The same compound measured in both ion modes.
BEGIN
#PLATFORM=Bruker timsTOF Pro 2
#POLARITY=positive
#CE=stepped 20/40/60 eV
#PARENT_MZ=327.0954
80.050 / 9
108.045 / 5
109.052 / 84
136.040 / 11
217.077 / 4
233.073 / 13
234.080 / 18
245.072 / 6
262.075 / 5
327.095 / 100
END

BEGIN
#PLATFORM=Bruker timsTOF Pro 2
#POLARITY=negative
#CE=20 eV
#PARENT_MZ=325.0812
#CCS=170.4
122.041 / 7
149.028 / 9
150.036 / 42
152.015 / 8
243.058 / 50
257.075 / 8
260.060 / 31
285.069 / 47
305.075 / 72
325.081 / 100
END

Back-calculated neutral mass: 326.0881 from 327.0954 as [M+H]+; 326.0885 from 325.0812 as [M-H]-.
Formula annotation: C15H13F3N2O3
Base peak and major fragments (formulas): from the [M-H]- precursor, 305.075 C15H11F2N2O3-, 285.069 C15H10FN2O3-, 260.060 C13H9FN2O3-, 243.058 C13H8FN2O2-, 150.036 C8H5FNO-
Which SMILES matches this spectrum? Cn1ccc(C(=O)Nc2ccc(F)cc2OCC(F)F)cc1=O
